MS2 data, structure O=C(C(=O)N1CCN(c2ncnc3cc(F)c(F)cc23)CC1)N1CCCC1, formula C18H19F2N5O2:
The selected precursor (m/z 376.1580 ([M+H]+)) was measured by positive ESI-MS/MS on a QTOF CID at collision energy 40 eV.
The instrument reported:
- 30-100%: 98.0602 195.1135
- 5-30%: 181.0574 208.0685 224.0641 234.0842 235.0804 277.0901 376.1574
- 0-5%: 70.0653 167.1187 169.0976
Collision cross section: 182.1
